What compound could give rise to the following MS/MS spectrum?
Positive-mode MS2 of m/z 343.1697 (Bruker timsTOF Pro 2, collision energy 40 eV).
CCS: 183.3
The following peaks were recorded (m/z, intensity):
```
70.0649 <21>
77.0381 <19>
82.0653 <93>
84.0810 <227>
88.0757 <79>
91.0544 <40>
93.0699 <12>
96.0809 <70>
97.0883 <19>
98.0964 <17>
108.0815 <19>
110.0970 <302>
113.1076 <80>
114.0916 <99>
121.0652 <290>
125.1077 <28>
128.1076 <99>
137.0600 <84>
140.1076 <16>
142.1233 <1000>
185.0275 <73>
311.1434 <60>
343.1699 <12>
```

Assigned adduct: [M+H]+. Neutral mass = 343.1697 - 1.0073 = 342.1624 Da.
Accurate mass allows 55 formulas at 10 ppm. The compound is C16H26N2O4S (+3.2 ppm, 5 rings plus double bonds).
Key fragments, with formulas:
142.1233 C8H16NO+, loss of C8H11NO3S
128.1076 C7H14NO+, loss of C9H13NO3S
121.0652 C8H9O+, loss of C8H18N2O3S
114.0916 C6H12NO+, loss of C10H15NO3S
113.1076 C6H13N2+, loss of C10H14O4S
110.0970 C7H12N+, loss of C9H15NO4S
88.0757 C4H10NO+, loss of C12H17NO3S
84.0810 C5H10N+, loss of C11H17NO4S; tetrahydropyridinium (piperidine type)
82.0653 C5H8N+, loss of C11H19NO4S
Substructure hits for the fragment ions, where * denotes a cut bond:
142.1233 *C1CCCN(CCOC)C1
121.0652 *c1ccc(OC)cc1C
113.1076 *CN1CCCC(N*)C1
110.0970 *CCN1CCCC(*)C1
Candidate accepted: COCCN1CCCC(NS(=O)(=O)c2ccc(OC)cc2C)C1, C16H26N2O4S.
